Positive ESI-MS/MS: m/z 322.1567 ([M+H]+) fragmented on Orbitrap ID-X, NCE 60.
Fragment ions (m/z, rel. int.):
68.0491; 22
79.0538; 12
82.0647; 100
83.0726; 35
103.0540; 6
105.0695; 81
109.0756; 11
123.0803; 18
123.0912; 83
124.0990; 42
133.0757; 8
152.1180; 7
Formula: C16H23N3O2S
Smiles: Cc1ccc(C)c(S(=O)(=O)N(C)Cc2c(C)nn(C)c2C)c1
